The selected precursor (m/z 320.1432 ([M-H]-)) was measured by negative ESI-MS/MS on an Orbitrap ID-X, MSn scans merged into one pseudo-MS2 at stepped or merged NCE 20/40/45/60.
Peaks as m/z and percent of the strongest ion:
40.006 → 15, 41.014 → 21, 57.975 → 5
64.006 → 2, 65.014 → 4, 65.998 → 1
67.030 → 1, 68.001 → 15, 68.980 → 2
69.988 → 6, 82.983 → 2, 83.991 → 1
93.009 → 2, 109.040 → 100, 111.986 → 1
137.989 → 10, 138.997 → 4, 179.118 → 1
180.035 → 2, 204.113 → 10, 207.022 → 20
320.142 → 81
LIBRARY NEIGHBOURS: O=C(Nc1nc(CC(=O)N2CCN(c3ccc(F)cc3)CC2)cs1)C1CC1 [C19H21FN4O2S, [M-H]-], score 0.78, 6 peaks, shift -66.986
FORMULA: C16H23N3O2S
SMILES: CCC1CCCCN1C(=O)Cc1csc(NC(=O)C2CC2)n1
